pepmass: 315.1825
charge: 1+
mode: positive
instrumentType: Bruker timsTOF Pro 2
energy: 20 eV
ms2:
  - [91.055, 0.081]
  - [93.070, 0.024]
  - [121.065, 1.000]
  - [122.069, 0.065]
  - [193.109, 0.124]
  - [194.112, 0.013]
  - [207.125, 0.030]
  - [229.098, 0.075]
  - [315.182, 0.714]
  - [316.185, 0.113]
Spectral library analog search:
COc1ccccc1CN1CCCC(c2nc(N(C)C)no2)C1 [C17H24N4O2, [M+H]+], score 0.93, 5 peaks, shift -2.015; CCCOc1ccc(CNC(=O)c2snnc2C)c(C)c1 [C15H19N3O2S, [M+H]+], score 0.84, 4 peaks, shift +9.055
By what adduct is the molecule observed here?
[M+H]+
Formula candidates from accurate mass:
C14H23FN4O3 (-0.6 ppm), C8H24FN8O2P (+2.7 ppm), C17H22N4O2 (+3.0 ppm), C14H26ClF3N2 (+5.0 ppm), C14H23F5N2 (-9.3 ppm); 28 CHNOPSFCl formulas within 10 ppm
What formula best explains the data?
C17H22N4O2
Annotate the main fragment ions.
193.109 C9H13N4O+, 121.065 C8H9O+, 91.055 C7H7+
Substructure-indicative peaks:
91.055 = benzyl/tropylium
Connectivity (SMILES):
COc1ccccc1CN1CCN(C(=O)c2cc(C)n[nH]2)CC1
